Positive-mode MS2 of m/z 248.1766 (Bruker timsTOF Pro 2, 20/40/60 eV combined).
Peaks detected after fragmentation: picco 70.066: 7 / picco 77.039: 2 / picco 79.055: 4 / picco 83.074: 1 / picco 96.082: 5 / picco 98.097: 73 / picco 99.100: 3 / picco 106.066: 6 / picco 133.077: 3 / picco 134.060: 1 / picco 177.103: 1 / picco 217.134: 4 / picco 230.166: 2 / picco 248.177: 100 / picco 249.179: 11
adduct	[M+H]+
formula	C14H21N3O
smiles	c1ccc(C(=O)NC2CCN(C)CC2)nc1CC
